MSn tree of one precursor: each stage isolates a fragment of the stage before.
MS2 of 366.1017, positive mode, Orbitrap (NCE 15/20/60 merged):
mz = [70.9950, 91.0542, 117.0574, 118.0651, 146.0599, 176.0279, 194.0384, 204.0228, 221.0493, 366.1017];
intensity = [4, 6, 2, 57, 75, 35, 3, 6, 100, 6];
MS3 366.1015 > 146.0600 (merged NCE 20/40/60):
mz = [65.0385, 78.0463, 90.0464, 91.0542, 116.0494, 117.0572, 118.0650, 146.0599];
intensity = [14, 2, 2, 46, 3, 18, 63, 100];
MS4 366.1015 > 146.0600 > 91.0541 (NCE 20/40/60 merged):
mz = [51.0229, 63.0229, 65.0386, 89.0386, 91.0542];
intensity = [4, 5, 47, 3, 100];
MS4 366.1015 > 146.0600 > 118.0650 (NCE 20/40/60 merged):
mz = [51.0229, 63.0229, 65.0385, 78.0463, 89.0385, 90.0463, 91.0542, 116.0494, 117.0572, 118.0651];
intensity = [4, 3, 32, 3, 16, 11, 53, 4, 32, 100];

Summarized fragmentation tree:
C18H16N5O2S+ -(C9H8N4OS)-> C9H8NO+ -(C2HNO)-> C7H7+
C18H16N5O2S+ -(C9H8N4OS)-> C9H8NO+ -(CO)-> C8H8N+
Q: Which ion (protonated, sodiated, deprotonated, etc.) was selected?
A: [M+H]+
Q: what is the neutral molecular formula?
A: C18H15N5O2S
Q: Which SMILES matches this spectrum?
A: O=C(Cc1csc(-c2ncccn2)n1)NCc1ccc2c(c1)CC(=O)N2
